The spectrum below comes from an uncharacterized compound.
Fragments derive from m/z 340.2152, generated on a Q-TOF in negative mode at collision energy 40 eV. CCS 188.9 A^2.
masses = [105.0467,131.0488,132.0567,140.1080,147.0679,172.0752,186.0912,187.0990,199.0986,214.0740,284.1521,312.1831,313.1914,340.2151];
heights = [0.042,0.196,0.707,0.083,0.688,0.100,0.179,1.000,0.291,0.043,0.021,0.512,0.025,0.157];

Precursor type [M-H]-; M(neutral) = 340.2152 + 1.0073 = 341.2225 Da.
Formula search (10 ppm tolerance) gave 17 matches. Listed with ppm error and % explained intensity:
C16H28FN5O2 -0.7 ppm, 45%
C19H27N5O +2.7 ppm, 99%
C11H31N7O3S +4.6 ppm, 52%
C18H31NO5 +6.6 ppm, 52%
C16H31N5OS -7.2 ppm, 43%
C19H27N5O accounts for the largest share of fragment intensity and is selected (+2.7 ppm, RDBE 9).
Diagnostic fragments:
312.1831 C17H22N5O-, loss of ethylene (C2H4)
199.0986 C11H11N4-, loss of C8H15NO
187.0990 C10H11N4-, loss of C9H15NO
147.0679 C7H7N4-, loss of C12H19NO
132.0567 C7H6N3-, loss of C12H20N2O
For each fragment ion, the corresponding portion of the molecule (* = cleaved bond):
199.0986 *CCC(C*)Nc1ccc2nc(C)cn2n1
147.0679 *Nc1ccc2nc(C)cn2n1
132.0567 *c1ccc2nc(C)cn2n1
Here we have 2-cyclobutyl-2-methyl-1-[3-({2-methylimidazo[1,2-b]pyridazin-6-yl}amino)pyrrolidin-1-yl]propan-1-one, C19H27N5O, whose SMILES is Cc1cn2nc(NC3CCN(C(=O)C(C)(C)C4CCC4)C3)ccc2n1.
